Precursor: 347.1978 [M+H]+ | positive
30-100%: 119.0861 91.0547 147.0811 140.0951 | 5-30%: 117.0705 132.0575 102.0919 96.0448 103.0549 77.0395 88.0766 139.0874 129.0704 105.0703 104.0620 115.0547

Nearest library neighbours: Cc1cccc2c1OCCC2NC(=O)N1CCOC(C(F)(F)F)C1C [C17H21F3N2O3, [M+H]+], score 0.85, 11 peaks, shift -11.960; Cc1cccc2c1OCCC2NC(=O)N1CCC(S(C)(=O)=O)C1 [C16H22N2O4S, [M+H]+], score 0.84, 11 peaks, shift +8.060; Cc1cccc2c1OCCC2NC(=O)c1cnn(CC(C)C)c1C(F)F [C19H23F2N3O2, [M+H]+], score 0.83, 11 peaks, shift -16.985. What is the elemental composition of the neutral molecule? C19H26N2O4. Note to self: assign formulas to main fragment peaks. 147.0811 C10H11O+; 140.0951 C7H12N2O+; 119.0861 C9H11+; 117.0705 C9H9+; 91.0547 C7H7+. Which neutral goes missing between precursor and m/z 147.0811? C9H16N2O3. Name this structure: 1-(2-methoxyethyl)-4-(6-methyl-3,4-dihydro-2H-1-benzopyran-2-carbonyl)-1,4-diazepan-2-one. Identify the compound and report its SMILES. C1(C(=O)N2CCCN(CCOC)C(=O)C2)CCc2cc(C)ccc2O1. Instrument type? Bruker timsTOF Pro 2. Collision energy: 60 eV.
